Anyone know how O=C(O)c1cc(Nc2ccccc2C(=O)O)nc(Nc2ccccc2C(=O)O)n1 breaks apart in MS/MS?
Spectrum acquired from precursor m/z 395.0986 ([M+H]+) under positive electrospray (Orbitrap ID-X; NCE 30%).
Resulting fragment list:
strong (>30%): 315.0873
medium (5-30%): 316.0718 333.0980 341.0664 359.0768 377.0877 395.0986
weak (<5%): 146.0233
